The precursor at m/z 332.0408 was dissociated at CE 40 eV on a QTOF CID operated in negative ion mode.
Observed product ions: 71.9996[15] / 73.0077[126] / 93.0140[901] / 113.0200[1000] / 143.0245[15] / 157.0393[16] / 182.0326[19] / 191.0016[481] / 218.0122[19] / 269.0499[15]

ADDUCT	[M-H]-
FORMULA	C16H10ClF2N3O
PRECURSOR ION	C16H9ClF2N3O-
SMILES	O=C(Nc1ccc(Cl)cc1-n1cccn1)c1cc(F)cc(F)c1
